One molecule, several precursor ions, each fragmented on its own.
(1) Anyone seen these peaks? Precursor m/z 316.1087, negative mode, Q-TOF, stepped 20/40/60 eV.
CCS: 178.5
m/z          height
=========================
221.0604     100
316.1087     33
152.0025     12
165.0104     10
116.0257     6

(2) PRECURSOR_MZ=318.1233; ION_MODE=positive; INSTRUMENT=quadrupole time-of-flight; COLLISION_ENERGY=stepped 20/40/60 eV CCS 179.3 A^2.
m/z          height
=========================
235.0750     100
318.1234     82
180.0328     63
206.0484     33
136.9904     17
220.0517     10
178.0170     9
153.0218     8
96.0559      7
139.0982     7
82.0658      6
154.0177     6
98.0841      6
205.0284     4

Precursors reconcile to 317.1160 from 316.1087 as [M-H]-; 317.1160 from 318.1233 as [M+H]+.
1. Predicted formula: C14H16ClN7
2. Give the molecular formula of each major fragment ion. from the [M-H]- precursor, 221.0604 C10H10ClN4-; 165.0104 C7H4ClN3-; 152.0025 C6H3ClN3-; 116.0257 C6H2N3-
3. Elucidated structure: n1cc(C#N)cc(Cl)c1N1CCN(Cc2n[nH]c(C)n2)CC1
